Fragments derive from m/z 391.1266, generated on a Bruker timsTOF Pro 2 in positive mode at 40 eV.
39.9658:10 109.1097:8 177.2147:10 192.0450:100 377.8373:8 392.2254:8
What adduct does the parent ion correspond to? [M+H]+. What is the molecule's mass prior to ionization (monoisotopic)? 390.1191. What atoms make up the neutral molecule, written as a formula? C20H17F3N2O3. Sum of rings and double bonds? 12. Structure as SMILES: O=C1CCc2cc(C(=O)N3CCOC(c4ccc(F)cc4F)C3)c(F)cc2N1. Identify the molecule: 6-[2-(2,4-difluorophenyl)morpholine-4-carbonyl]-7-fluoro-1,2,3,4-tetrahydroquinolin-2-one.
